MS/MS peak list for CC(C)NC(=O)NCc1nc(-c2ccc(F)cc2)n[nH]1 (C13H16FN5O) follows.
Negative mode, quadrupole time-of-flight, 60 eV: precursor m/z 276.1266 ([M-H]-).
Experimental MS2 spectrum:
100.020 3
120.025 12
175.056 100
191.073 12 C9H8FN4-
Collision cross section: 166.1
